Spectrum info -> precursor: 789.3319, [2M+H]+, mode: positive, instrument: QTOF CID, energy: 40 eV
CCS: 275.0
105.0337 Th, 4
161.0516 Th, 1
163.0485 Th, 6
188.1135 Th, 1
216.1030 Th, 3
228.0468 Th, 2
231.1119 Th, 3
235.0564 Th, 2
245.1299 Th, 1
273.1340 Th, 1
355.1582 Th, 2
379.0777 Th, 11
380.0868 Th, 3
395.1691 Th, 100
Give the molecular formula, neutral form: C19H21F3N4O2. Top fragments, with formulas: 395.1691 C19H22F3N4O2+, 105.0337 C7H5O+. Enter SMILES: Cn1cc(CNC(=O)C2CCN(C(=O)c3ccccc3)CC2)c(C(F)(F)F)n1.
